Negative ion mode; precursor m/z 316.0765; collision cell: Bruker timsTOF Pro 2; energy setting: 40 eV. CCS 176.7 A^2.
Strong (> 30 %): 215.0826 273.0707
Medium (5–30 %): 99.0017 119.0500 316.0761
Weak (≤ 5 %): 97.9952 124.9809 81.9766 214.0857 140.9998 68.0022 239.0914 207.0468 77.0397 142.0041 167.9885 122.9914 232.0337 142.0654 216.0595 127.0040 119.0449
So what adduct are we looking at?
[M-H]-
Observed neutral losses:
CHNO (isocyanic acid) to 273.0707
Provide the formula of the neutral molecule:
C15H15N3O3S
SMILES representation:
NC(=O)c1csc(NC(=O)C2(c3ccccc3)CCCO2)n1
